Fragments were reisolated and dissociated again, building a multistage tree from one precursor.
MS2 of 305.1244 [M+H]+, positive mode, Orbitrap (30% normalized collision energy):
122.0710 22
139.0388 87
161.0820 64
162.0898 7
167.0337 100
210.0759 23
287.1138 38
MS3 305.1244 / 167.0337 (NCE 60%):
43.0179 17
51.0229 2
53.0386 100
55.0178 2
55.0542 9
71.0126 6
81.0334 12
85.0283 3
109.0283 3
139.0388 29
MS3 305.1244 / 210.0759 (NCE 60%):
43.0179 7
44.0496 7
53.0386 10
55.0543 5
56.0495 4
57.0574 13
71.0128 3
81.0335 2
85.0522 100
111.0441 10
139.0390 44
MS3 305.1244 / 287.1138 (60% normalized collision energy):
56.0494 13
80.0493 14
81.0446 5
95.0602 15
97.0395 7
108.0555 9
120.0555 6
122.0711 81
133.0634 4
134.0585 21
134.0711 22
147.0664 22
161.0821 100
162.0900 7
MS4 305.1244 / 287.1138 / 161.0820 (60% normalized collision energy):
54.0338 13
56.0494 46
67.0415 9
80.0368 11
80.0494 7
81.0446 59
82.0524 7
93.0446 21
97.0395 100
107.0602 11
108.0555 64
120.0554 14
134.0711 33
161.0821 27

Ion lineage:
C14H17N4O4+, minus C6H10N4 gives C8H7O4+
C14H17N4O4+, minus C4H5N3 gives C10H12NO4+
C14H17N4O4+, minus H2O gives C14H15N4O3+, minus C6H6O3 gives C8H9N4+
Which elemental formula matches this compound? C14H16N4O4. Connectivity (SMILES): Cc1cc(=O)c(OCC(=O)NCCNc2ncccn2)co1.
